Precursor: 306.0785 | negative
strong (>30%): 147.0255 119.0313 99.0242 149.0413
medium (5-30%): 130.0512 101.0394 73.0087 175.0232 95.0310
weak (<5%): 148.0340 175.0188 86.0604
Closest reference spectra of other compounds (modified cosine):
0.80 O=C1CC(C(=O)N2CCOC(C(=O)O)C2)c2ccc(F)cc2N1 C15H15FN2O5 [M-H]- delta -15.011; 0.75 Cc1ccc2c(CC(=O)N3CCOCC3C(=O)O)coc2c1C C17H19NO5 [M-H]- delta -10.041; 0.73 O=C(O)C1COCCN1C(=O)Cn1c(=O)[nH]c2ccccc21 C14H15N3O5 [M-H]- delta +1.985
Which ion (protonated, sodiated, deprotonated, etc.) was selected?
[M-H]-
Exact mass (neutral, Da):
307.0856
Formula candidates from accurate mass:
C15H14FNO5 (+0.6 ppm), C11H19ClN3O3P (+1.7 ppm), C16H15F2NOS (+5.0 ppm), C8H11F2N7O4 (+5.6 ppm), C11H15F6NS (+9.2 ppm); 52 CHNOPSFCl formulas within 10 ppm
What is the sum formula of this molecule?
C15H14FNO5
Annotate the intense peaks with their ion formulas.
147.0255 C9H4FO-, 119.0313 C8H4F-, 99.0242 C8H3-
Please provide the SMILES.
O=C(O)C1COCCN1C(=O)Cc1coc2cc(F)ccc12
Instrument:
Bruker timsTOF Pro 2
Energy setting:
60 eV
Collision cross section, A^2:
169.7
